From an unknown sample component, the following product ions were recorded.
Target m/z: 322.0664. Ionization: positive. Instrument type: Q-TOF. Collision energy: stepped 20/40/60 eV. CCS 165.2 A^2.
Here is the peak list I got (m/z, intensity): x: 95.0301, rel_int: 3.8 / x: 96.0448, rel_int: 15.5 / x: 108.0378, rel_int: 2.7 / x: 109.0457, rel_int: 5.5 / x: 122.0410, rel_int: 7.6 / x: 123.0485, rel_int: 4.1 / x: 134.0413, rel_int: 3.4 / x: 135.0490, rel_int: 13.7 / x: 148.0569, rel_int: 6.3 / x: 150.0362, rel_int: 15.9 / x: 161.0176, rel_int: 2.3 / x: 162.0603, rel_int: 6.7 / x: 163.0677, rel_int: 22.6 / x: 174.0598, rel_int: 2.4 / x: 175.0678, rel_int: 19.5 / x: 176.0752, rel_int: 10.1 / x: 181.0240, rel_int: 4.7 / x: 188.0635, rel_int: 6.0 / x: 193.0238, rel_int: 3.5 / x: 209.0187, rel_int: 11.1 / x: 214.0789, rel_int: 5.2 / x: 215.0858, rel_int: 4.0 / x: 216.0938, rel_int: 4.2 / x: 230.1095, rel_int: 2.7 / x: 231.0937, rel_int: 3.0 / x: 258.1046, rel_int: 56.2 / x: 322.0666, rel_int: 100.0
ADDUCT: [M+H]+
FORMULA: C14H12FN3O3S
SMILES: Cc1cc(CS(=O)(=O)c2nccn2-c2cccc(F)c2)no1
